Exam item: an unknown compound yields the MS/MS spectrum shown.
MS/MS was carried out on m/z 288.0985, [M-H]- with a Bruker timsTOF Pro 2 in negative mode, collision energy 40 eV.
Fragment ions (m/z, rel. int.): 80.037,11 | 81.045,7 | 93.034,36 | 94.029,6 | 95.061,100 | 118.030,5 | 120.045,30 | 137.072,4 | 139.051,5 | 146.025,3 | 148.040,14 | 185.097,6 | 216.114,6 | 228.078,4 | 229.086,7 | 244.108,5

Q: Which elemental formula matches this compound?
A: C14H15N3O4
Q: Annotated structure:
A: C1Cc2occc2C(C(=O)O)N1C(=O)c1cnc(C)n1C
